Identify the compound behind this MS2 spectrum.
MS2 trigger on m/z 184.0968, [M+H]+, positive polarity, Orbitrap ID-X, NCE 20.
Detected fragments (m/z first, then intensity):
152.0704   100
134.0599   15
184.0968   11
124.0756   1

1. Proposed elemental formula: C9H13NO3
2. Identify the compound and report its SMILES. COCc1c(CO)cnc(C)c1O
3. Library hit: Ginkgotoxin
